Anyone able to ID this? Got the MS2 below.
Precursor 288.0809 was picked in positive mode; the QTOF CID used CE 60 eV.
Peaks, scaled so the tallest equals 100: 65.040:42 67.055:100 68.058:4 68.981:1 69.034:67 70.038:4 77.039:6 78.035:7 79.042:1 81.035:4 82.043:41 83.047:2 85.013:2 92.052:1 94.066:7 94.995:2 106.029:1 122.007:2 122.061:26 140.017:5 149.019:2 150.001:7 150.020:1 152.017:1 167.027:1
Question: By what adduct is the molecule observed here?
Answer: [M+H]+
Question: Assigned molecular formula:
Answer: C14H13N3O2S
Question: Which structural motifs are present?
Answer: thiophene; pyrimidine
Question: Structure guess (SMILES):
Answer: Cc1csc2c(=O)n(Cc3ncc(C4CC4)o3)cnc12
Question: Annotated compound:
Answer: 3-[(5-cyclopropyl-1,3-oxazol-2-yl)methyl]-7-methyl-3H,4H-thieno[3,2-d]pyrimidin-4-one
